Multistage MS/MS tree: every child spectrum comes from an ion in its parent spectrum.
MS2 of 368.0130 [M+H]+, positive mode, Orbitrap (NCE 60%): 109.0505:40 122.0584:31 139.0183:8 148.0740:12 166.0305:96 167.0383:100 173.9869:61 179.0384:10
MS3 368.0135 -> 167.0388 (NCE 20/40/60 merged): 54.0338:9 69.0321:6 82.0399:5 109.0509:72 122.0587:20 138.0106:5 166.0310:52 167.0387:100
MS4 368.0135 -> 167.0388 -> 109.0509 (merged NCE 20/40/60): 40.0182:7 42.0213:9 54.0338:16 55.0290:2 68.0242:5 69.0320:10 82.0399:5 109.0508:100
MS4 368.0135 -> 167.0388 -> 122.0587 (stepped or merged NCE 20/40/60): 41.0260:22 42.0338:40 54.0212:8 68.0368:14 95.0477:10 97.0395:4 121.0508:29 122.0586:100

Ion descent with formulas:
C14H12Cl2N5OS+ -(C8H5Cl2NO)-> C6H7N4S+ -(C2H2S)-> C4H5N4+
C14H12Cl2N5OS+ -(C8H5Cl2NO)-> C6H7N4S+ -(CHS)-> C5H6N4+
formula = C14H11Cl2N5OS
smiles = Clc1cccc(Cl)c1NC(=O)CSc1cc(C)nc2nncn12
